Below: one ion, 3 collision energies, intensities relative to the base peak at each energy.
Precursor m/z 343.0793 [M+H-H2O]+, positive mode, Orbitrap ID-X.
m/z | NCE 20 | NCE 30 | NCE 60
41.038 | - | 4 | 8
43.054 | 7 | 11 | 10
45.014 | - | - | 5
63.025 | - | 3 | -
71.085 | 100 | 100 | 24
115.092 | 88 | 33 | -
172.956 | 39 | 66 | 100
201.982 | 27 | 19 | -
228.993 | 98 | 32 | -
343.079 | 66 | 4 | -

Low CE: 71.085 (C5H11+) most intense. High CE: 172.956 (C7H3Cl2O+) most intense.
Determine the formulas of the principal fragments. 228.993 C9H7Cl2N2O+; 201.982 C8H6Cl2NO+; 172.956 C7H3Cl2O+; 115.092 C5H12BO2+; 71.085 C5H11+; 43.054 C3H7+
Elemental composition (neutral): C14H19BCl2N2O4
What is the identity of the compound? Ixazomib
Structural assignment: CC(C)CC(NC(=O)CNC(=O)c1cc(Cl)ccc1Cl)B(O)O
